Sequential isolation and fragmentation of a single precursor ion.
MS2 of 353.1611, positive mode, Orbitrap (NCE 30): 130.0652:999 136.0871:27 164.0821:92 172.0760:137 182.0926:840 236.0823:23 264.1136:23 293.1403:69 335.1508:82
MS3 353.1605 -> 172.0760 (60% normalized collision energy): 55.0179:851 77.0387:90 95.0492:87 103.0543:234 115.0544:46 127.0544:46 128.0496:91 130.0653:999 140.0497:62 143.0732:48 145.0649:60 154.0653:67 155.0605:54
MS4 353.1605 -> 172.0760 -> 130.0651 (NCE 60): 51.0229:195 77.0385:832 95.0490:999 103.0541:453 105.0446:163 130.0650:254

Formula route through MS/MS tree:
C19H21N4O3+ -(C8H11N3O2)-> C11H10NO+ -(C2H2O)-> C9H8N+
1. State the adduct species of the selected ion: [M+H]+
2. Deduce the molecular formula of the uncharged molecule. C19H20N4O3
3. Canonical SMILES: [nH]1cc(CCC(=O)N2Cc3cc(C(=O)O)nn3CC2C)c2ccccc12
